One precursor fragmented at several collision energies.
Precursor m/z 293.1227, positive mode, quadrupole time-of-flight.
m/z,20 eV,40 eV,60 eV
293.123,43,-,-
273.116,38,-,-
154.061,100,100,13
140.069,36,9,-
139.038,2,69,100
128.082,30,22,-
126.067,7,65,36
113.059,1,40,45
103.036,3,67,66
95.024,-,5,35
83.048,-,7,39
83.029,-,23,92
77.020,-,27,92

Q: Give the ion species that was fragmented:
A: [M+H]+
Q: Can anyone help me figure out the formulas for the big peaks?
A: 273.116 C11H15F2N4O2+; 154.061 C6H8N3O2+; 140.069 C5H9F3N+; 128.082 C5H10N3O+; 103.036 C5H5F2+; 95.024 C4H3N2O+; 83.048 C5H7O+; 83.029 C5H4F+
Q: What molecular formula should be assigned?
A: C11H15F3N4O2
Q: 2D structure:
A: n1(C)cc(NC(=O)NCC2CC2C(F)(F)F)c(OC)n1
